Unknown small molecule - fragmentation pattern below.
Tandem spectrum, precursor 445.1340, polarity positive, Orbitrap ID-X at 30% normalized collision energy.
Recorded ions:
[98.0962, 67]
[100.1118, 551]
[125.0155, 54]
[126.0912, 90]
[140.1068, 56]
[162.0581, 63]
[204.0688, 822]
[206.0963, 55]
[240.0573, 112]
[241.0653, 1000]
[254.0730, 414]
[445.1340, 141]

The [M+H]+ assignment implies a neutral mass of 445.1340 - 1.0073 = 444.1267 Da.
144 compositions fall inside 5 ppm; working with C23H25ClN2O3S (-1.6 ppm; RDBE 12).
Consistent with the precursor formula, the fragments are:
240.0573 C15H11ClN+, loss of C8H15NO3S
204.0688 C8H14NO3S+, loss of C15H12ClN
126.0912 C7H12NO+, loss of C16H14ClNO2S
100.1118 C6H14N+, loss of C17H12ClNO3S
98.0962 C6H12N+, loss of C17H14ClNO3S
The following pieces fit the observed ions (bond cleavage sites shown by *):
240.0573 *c1cn(Cc2ccccc2Cl)c2ccccc12
204.0688 *S(=O)(=O)CC(=O)N1CCC(C)CC1
126.0912 *C(=O)N1CCC(C)CC1
100.1118 *N1CCC(C)CC1
Formula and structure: C23H25ClN2O3S; c1cccc2c(S(=O)(=O)CC(=O)N3CCC(C)CC3)cn(Cc3ccccc3Cl)c12
